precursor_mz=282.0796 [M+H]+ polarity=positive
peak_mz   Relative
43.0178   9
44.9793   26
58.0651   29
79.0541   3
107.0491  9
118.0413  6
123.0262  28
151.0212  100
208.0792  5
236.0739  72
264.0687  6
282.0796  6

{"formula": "C13H15NO4S", "smiles": "CC(C)(NC(=O)C1CSc2ccccc2O1)C(=O)O", "instrument": "Orbitrap ID-X, MSn scans merged into one pseudo-MS2", "collision_energy": "merged NCE 15/20/40/60"}
